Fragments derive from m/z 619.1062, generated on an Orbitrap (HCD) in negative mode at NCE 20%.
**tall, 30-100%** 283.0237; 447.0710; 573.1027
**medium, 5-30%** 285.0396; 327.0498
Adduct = [M+HCOO]-
Formula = C30H22O12
Fragments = 573.1027 C30H21O12-; 447.0710 C24H15O9-; 327.0498 C17H11O7-; 285.0396 C15H9O6-; 283.0237 C15H7O6-
Class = Phenylpropanoids and polyketides > 2-arylbenzofuran flavonoids
Smiles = O=C1Oc2cc(O)c3c(c2C12c1c(O)cc(O)cc1OC2c1ccc(O)c(O)c1)OC(c1ccc(O)c(O)c1)C(O)C3
Main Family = Pinaceae
